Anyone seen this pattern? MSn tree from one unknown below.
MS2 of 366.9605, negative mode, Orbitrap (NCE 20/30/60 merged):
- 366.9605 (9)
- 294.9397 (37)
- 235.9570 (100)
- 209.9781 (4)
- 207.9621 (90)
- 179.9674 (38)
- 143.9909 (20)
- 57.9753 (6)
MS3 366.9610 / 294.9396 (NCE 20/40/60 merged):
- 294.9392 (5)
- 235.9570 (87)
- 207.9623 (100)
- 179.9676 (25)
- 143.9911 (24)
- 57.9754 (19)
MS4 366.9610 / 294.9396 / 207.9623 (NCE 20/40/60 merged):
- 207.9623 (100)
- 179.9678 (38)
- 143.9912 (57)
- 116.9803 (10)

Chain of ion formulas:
C14H8ClN2O4S2-, minus C3H4O2 gives C11H4ClN2O2S2-
How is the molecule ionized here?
[M-H]-
Molecular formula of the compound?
C14H9ClN2O4S2
Top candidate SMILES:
O=C(O)CCn1c(O)c(C2=c3cc(Cl)ccc3=NC2=O)sc1=S
